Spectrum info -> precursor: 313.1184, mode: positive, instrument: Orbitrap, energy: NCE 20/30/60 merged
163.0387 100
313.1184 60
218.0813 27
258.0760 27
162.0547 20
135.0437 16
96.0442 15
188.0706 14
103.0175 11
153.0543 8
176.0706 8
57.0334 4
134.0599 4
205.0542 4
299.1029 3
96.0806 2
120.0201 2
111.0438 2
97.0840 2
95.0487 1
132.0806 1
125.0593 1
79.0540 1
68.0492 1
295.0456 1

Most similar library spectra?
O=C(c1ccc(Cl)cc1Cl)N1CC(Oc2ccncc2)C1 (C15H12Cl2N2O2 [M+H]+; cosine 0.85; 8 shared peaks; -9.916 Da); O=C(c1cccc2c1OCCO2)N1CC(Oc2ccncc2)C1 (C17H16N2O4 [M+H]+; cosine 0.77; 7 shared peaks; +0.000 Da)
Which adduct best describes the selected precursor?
[M+H]+
Candidate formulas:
C17H16N2O4 (+0.4 ppm), C15H18F2N2OS (+1.1 ppm), C17H22ClFS (-1.1 ppm), C18H12N6 (-3.9 ppm), C12H25ClN2OS2 (+4.6 ppm); 25 CHNOPSFCl formulas within 5 ppm
Predicted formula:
C17H16N2O4
Write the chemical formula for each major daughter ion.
218.0813 C12H12NO3+, 163.0387 C9H7O3+, 162.0547 C9H8NO2+, 135.0437 C8H7O2+, 96.0442 C5H6NO+
Best-matching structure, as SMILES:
COC(=O)c1ccc(C(=O)N2CC(Oc3cccnc3)C2)cc1
Identified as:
methyl 4-[3-(pyridin-3-yloxy)azetidine-1-carbonyl]benzoate
